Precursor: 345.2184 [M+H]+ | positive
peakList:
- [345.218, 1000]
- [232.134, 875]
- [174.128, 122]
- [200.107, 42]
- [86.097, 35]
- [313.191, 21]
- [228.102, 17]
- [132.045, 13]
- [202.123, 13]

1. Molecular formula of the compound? C20H28N2O3
2. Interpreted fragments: 232.134 C14H18NO2+; 200.107 C13H14NO+; 174.128 C12H16N+
3. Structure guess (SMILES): COC(=O)C1CCCC1NC(C(=O)N1CCCCC1)c1ccccc1
4. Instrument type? Bruker timsTOF Pro 2
5. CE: 20 eV
6. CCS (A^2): 183.5
